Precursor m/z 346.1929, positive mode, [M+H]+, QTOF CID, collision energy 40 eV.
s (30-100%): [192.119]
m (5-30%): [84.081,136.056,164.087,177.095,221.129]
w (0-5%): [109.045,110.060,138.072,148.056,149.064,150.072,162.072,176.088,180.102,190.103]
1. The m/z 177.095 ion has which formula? C11H12FN+
2. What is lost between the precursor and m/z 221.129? C7H8FN
3. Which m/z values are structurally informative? 84.081 = tetrahydropyridinium (piperidine type)
4. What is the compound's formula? C19H24FN3O2
5. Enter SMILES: Cc1cc(F)ccc1N1CCCC(NC(=O)Cc2c(C)noc2C)C1
